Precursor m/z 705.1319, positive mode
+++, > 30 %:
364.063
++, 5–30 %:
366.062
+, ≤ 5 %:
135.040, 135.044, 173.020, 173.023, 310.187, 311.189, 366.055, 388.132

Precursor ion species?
[2M+Na]+
Formula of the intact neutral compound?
C18H15NO4S
Precursor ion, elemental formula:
C36H30N2NaO8S2+
2D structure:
O=S(=O)(NCc1cccc2c1OCO2)c1ccc2ccccc2c1
Instrument:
Bruker timsTOF Pro 2
Collision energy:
40 eV
CCS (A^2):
256.1
